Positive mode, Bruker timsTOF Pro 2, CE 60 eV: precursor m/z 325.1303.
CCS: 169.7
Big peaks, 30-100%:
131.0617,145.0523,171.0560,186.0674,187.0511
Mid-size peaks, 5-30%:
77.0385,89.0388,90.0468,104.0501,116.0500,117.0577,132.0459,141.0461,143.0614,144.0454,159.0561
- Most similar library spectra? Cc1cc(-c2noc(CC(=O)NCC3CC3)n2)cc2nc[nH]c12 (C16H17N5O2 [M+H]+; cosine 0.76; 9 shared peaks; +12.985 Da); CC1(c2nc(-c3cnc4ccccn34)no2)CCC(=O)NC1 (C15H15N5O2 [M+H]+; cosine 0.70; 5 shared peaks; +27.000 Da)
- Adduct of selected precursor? [M+H]+
- Molecular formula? C17H16N4O3
- Give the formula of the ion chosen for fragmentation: C17H17N4O3+
- Fragment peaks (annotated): 186.0674 C10H8N3O+; 144.0454 C9H6NO+; 117.0577 C8H7N+; 116.0500 C8H6N+; 77.0385 C6H5+
- Tentative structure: CCN1CC(c2nc(-c3cccc4ncc(O)cc34)no2)CC1=O
